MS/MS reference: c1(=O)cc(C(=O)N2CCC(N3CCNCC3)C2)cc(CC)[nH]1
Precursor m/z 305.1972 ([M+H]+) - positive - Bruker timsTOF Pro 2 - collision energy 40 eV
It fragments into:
[79.0544, 0.14]
[87.0916, 0.07]
[94.0652, 0.12]
[122.0605, 0.45]
[150.0556, 1.00]
[191.1183, 0.07]
[193.0970, 0.11]
[219.1127, 0.38]
Ion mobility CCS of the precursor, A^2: 173.6
